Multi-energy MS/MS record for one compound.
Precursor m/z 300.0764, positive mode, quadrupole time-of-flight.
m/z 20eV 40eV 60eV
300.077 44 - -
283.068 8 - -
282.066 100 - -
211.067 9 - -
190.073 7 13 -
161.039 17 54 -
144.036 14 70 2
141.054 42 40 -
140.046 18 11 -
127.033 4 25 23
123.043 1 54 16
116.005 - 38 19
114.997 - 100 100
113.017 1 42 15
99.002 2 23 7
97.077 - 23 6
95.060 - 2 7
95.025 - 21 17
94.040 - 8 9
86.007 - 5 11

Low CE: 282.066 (C10H12N5O3S+) most intense. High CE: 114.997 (C3H3N2OS+) most intense.
Ion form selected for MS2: [M+H]+. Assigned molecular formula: C10H13N5O4S. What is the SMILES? CCn1nccc1S(=O)(=O)Nc1cnn(C)c1C(=O)O.
